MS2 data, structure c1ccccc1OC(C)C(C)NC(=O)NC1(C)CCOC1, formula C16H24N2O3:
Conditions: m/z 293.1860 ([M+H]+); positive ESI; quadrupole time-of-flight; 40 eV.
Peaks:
Dominant (above 30% of base peak):
72.082 [C4H10N+], 85.066 [C5H9O+], 95.050 [C6H7O+], 102.092 [C5H12NO+], 107.050 [C7H7O+], 149.097 [C10H13O+]
Intermediate (5-30%):
77.040 [C6H5+], 99.056 [C4H7N2O+]
Ion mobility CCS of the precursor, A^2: 168.4
